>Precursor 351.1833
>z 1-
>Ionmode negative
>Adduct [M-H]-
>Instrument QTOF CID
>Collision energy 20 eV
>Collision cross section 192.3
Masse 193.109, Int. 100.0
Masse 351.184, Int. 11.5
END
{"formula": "C20H24N4O2", "smiles": "Cc1ccc(C=CCC(=O)N2CCCCC2c2[nH]ncc2C(N)=O)cc1"}
